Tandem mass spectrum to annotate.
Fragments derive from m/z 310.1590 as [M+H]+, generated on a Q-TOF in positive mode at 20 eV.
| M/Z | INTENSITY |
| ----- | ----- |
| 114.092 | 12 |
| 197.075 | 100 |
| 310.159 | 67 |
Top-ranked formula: C15H23N3O2S. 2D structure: Cc1nc(CC(C)C)c(NC(=O)N2C3CCC2COC3)s1.
